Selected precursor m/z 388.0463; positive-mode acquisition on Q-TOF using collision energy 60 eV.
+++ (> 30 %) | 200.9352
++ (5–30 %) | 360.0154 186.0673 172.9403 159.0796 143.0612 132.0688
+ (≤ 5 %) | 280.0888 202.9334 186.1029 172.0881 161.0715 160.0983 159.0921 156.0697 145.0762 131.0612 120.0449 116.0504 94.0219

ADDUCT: [M+H]+
NEUTRAL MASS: 387.0383
PRECURSOR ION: C18H16BrFN3O+
FRAGMENTS: 200.9352 C7H3BrFO+; 186.0673 C10H8N3O+; 172.9403 C6H3BrF+
FORMULA: C18H15BrFN3O
RDBE: 12
GROUPS: amide, benzene ring, imidazole, aryl fluoride, aryl bromide
SMILES: CCn1ccnc1-c1cccc(NC(=O)c2c(F)cccc2Br)c1
NAME: 2-bromo-N-[3-(1-ethyl-1H-imidazol-2-yl)phenyl]-6-fluorobenzamide
